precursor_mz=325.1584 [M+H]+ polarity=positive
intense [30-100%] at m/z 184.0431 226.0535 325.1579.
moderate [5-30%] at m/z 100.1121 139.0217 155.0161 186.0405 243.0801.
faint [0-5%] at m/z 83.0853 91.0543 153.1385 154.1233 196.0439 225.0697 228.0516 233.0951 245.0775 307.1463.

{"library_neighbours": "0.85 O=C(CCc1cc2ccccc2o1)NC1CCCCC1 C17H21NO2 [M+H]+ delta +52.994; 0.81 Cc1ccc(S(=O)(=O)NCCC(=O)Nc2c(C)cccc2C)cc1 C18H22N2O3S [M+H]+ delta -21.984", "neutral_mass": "324.1508", "formula": "C16H24N2O3S", "groups": "amide, sulfonamide, benzene ring", "smiles": "C1CCCC(NC(=O)CCNS(=O)(=O)c2ccc(C)cc2)C1", "instrument": "Bruker timsTOF Pro 2", "collision_energy": "20 eV", "ccs": "181.6"}
